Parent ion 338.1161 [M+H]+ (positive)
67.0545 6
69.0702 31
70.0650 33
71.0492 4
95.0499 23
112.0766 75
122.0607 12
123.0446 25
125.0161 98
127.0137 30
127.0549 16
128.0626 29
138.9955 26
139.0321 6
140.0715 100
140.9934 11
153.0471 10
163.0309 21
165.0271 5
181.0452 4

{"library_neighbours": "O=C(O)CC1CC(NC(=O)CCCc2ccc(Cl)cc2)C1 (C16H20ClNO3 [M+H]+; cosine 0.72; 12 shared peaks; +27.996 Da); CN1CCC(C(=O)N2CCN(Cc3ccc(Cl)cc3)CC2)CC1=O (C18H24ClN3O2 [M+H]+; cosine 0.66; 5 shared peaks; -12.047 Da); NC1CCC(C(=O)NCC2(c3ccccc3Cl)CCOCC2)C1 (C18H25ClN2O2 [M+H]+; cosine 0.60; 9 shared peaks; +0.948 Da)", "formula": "C17H20ClNO4", "smiles": "O=C(O)CC1(CC(=O)N2CCC(O)C2c2ccc(Cl)cc2)CC1", "instrument": "Bruker timsTOF Pro 2", "collision_energy": "40 eV", "ccs": "175.8"}
